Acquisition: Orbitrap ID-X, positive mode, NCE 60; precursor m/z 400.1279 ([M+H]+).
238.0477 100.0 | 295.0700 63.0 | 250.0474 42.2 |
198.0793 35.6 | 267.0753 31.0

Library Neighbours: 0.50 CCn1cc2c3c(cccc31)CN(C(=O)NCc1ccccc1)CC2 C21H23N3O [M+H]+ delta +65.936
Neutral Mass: 399.1206
Formula: C18H17F4N3O3
Fragments: 250.0474 C13H7F3NO+; 238.0477 C12H7F3NO+; 198.0793 C12H10N2O+
Groups: amide, alcohol, primary amine, benzene ring, pyridine, pyrrolidine, trifluoromethyl
Smiles: NCc1cc(Oc2cccc(C(=O)N3CC(O)C(F)C3)c2)nc(C(F)(F)F)c1
